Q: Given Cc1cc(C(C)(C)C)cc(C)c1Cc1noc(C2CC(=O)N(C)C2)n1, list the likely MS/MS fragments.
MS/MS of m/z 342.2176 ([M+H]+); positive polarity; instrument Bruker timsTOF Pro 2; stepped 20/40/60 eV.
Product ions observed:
#m/z, relative abundance
119.0863, 0.45
145.1022, 0.34
161.1088, 0.68
175.1491, 0.72
215.1191, 0.56
243.1137, 1.00
286.1562, 0.84
Collision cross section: 188.5
